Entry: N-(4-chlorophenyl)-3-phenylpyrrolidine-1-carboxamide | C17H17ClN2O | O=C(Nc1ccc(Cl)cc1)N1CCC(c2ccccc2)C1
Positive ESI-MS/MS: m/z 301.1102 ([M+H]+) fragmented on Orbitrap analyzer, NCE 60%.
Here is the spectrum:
91.0538,0.82 [C7H7+]
103.0538,0.03 [C8H7+]
105.0330,0.05 [C7H5O+]
116.0616,0.11 [C9H8+]
126.0100,0.09 [C6H5ClN+]
129.0694,0.18 [C10H9+]
131.0851,1.00 [C10H11+]
146.0959,0.04 [C10H12N+]
